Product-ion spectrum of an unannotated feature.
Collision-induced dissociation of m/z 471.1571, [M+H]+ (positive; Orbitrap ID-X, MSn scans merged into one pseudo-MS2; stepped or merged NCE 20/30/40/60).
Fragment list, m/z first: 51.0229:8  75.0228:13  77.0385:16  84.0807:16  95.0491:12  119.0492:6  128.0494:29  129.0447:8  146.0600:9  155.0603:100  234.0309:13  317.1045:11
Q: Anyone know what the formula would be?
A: C23H21F3N6S
Q: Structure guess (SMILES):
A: N#Cc1cc2cc(CN3CCC(Nc4ncnc5sc(CC(F)(F)F)cc45)CC3)ccc2[nH]1
